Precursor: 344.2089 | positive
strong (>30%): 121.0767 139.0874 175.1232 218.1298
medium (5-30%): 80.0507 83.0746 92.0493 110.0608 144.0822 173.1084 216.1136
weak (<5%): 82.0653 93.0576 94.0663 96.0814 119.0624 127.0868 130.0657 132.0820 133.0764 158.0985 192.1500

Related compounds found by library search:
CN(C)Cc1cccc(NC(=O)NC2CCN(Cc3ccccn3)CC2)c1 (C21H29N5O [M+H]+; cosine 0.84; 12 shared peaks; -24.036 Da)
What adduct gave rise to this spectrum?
[M+H]+
Assigned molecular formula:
C18H25N5O2
Formula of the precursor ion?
C18H26N5O2+
MS2 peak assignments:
218.1298 C12H16N3O+, 175.1232 C11H15N2+, 121.0767 C7H9N2+
Identify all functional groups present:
tertiary amine; urea; pyridine; piperidine
Best-matching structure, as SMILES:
Cc1noc(C)c1CNC(=O)NC1CCN(Cc2ccccn2)CC1
What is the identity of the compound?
3-[(3,5-dimethyl-1,2-oxazol-4-yl)methyl]-1-{1-[(pyridin-2-yl)methyl]piperidin-4-yl}urea
MS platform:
Bruker timsTOF Pro 2
Energy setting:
40 eV
Collision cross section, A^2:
181.9
